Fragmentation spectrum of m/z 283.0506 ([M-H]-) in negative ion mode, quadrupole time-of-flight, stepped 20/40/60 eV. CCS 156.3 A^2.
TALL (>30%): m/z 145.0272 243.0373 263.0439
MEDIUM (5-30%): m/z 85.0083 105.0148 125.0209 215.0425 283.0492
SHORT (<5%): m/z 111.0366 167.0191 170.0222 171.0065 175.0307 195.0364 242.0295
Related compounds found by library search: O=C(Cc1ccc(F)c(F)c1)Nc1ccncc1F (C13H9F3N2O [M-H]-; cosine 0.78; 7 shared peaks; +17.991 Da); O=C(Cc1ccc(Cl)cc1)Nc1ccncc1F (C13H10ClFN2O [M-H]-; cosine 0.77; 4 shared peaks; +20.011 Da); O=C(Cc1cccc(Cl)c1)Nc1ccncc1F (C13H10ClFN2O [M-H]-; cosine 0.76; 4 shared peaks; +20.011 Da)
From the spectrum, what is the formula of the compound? C13H8F4N2O
Composition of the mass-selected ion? C13H7F4N2O-
Key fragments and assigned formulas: 263.0439 C13H6F3N2O-, 243.0373 C13H5F2N2O-, 145.0272 C7H4F3-
Annotation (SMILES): O=C(Cc1cc(F)c(F)cc1F)Nc1ccncc1F
